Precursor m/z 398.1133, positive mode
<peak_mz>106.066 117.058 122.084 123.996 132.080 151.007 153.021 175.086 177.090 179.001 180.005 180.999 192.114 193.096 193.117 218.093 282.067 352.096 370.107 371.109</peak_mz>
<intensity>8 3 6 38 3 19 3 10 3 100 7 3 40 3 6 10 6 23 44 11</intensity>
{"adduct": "[M+H]+", "formula": "C18H16ClN7O2", "smiles": "Cc1c(NC(=O)c2ccc(-n3cnnn3)cc2Cl)cccc1N1CCNC1=O", "instrument": "Bruker timsTOF Pro 2", "collision_energy": "20/40/60 eV combined", "ccs": "201.8"}
